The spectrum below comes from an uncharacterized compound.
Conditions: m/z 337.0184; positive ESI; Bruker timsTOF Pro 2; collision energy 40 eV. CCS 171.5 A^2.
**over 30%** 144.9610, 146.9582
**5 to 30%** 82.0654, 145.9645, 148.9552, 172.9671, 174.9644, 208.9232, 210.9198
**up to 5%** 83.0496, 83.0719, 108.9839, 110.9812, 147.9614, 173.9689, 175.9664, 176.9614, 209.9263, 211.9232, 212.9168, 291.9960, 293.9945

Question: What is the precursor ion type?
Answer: [M+H]+
Question: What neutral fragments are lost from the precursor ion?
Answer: CH3NO (formamide (or NH3 + CO)) to 291.9960
Question: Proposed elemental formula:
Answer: C12H14Cl2N2O3S
Question: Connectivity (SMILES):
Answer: CC1CN(S(=O)(=O)c2ccc(Cl)c(Cl)c2)CC1C(N)=O
